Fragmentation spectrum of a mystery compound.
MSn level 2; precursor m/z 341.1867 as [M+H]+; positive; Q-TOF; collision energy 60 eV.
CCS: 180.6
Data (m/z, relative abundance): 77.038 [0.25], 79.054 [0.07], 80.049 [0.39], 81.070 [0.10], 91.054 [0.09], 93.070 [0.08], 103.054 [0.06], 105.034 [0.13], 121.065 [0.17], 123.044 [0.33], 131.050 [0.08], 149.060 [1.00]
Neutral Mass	340.1787
Precursor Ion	C20H25N2O3+
Fragments	149.060 C9H9O2+, 123.044 C7H7O2+, 80.049 C5H6N+
Diagnostic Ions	77.038 = phenyl
Formula	C20H24N2O3
Rdbe	10
Groups	amide; benzene ring
Smiles	O=C(Cc1ccc[nH]1)NCC1(c2ccc3c(c2)OCCO3)CCCC1
